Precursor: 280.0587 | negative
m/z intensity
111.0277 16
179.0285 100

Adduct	[M-H]-
Formula	C12H15N3OS2
Fragments	111.0277 C6H7S-
Smiles	CCc1ccsc1C(=O)Nc1nnc(C(C)C)s1
Instrument	Bruker timsTOF Pro 2
Collision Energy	40 eV
Ccs	168.3
